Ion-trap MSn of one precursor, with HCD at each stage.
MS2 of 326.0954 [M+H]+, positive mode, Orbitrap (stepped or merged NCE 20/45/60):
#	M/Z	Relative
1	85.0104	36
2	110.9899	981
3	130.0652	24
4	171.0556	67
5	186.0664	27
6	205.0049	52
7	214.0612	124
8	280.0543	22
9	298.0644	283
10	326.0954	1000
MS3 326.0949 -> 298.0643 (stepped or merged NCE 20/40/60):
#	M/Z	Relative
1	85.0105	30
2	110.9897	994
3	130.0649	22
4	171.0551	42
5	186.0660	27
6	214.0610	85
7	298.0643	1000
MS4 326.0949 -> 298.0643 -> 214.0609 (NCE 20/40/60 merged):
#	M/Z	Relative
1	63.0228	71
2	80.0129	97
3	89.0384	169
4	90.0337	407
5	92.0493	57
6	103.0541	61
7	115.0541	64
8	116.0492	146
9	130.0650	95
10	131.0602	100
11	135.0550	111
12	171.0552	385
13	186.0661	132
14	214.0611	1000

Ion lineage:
C17H16N3O2S+ -(C2H4)-> C15H12N3O2S+ -(C4H4S)-> C11H8N3O2+
Formula: C17H15N3O2S
Smiles: c1(-c2cccc(NC(=O)c3cccs3)c2)ccc(OCC)nn1
Name: N-[3-(6-ethoxypyridazin-3-yl)phenyl]thiophene-2-carboxamide
